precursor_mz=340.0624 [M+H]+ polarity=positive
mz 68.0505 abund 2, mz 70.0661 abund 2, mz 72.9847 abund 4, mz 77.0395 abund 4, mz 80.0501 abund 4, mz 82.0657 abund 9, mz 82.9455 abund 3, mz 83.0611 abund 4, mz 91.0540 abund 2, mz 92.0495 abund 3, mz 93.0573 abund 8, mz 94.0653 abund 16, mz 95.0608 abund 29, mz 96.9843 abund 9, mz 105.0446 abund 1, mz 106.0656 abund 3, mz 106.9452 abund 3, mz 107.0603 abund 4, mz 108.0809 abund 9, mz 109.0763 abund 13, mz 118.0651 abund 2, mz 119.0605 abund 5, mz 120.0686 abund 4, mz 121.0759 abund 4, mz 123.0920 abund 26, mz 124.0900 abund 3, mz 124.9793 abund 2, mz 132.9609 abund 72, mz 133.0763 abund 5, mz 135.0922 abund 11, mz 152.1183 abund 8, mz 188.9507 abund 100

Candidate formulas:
C15H15Cl2N3O2 (+2.9 ppm), C9H16ClF2NO8 (+5.5 ppm), C10H15Cl2F4N3O (+6.8 ppm); 101 CHNOPSFCl formulas within 10 ppm
Elemental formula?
C15H15Cl2N3O2
MS2 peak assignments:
188.9507 C7H3Cl2O2+; 132.9609 C5H3Cl2+; 123.0920 C7H11N2+; 95.0608 C5H7N2+; 94.0653 C6H8N+
Calc. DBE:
9
Translate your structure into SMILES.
Cn1cc(C2CCN(C(=O)c3c(O)cc(Cl)cc3Cl)C2)cn1
Instrument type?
Bruker timsTOF Pro 2
Collision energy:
60 eV
Collision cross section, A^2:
176.3
